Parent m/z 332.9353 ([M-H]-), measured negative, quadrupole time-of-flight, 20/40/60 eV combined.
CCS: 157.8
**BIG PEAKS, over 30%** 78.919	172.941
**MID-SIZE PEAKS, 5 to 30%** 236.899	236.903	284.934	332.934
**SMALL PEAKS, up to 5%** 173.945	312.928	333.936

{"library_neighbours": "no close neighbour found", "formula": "C10H8BrFN2O3S", "fragments": "284.934 C9H6BrN2O2S-; 172.941 C6H3BrF-; 78.919 Br-", "diagnostic_ions": "78.919 = bromide", "smiles": "Cc1cc(NS(=O)(=O)c2c(F)cccc2Br)no1"}
